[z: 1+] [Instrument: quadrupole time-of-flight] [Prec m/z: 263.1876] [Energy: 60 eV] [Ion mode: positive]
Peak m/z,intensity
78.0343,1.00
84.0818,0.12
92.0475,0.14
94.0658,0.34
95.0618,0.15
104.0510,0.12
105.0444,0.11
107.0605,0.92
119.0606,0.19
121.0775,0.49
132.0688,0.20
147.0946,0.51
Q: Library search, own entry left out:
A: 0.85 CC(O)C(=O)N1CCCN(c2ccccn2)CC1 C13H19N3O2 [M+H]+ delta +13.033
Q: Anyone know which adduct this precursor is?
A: [M+H]+
Q: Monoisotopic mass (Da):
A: 262.1794
Q: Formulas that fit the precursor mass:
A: C12H27N2O2P (-2.6 ppm), C14H22N4O (+3.7 ppm), C14H30S2 (+5.5 ppm), C11H26N4OS (-9.2 ppm); 8 CHNOPSFCl formulas within 10 ppm
Q: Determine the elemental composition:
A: C14H22N4O
Q: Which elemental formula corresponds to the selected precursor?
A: C14H23N4O+
Q: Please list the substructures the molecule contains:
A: amide, tertiary amine, pyridine
Q: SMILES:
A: CN(C)CC(=O)N1CCCN(c2ccccn2)CC1
